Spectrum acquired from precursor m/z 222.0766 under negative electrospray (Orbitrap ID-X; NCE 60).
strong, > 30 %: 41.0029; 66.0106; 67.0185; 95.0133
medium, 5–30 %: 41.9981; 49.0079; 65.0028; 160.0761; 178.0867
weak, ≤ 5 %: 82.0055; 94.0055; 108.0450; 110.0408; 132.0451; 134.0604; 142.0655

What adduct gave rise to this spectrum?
[M-H]-
Formulas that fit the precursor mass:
C6H14ClN5O2 (+1.2 ppm), C9H15F2NOS (-1.6 ppm), C11H13NO4 (-2.6 ppm), C12H14FNS (+3.5 ppm)
Based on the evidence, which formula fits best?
C11H13NO4
Which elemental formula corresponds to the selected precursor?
C11H12NO4-
Identity:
1-(furan-2-carbonyl)piperidine-2-carboxylic acid
Suggested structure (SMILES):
c1coc(C(=O)N2CCCCC2C(=O)O)c1
